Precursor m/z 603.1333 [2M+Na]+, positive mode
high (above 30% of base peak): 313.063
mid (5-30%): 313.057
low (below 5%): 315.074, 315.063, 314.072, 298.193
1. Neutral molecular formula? C14H14N2O3S
2. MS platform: Bruker timsTOF Pro 2
3. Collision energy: 20 eV
4. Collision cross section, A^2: 242.5
